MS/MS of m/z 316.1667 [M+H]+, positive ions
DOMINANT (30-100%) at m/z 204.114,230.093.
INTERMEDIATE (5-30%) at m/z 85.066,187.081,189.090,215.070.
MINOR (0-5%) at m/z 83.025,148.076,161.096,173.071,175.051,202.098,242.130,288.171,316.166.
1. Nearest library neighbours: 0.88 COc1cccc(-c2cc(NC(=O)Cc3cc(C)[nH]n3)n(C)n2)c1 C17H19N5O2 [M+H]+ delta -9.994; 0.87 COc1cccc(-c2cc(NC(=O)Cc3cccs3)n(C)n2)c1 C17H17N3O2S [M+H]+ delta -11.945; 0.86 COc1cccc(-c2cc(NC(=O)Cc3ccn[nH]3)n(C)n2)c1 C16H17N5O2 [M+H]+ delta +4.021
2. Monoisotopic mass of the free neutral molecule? 315.1583
3. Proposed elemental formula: C17H21N3O3
4. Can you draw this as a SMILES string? COc1cccc(-c2cc(NC(=O)C3OCCC3C)n(C)n2)c1
5. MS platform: Bruker timsTOF Pro 2
6. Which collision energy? 40 eV
